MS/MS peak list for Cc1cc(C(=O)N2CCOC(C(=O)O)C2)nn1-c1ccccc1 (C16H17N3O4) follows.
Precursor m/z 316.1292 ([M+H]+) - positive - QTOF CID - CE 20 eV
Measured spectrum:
strong (>30%): 185.0716 316.1295
medium (5-30%): 203.0823 270.1240
CCS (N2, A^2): 171.2
